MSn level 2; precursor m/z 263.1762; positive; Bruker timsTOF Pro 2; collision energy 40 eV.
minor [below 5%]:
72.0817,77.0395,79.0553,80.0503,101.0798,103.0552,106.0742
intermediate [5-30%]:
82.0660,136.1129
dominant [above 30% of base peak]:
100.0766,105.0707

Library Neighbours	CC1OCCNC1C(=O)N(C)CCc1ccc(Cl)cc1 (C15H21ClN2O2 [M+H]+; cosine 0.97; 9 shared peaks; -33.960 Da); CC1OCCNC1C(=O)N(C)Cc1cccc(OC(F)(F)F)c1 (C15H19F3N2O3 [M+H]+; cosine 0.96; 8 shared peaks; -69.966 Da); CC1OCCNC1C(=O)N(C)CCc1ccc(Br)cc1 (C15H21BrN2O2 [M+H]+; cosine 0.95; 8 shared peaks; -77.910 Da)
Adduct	[M+H]+
Candidate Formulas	C8H22N8S (+0.4 ppm), C15H22N2O2 (+3.0 ppm), C14H27ClO2 (-3.9 ppm), C8H19FN8O (+8.9 ppm), C12H26N2O2S (-9.8 ppm); 8 CHNOPSFCl formulas within 10 ppm
Formula	C15H22N2O2
Precursor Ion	C15H23N2O2+
Smiles	O1CCNC(C(=O)N(C)CCc2ccccc2)C1C
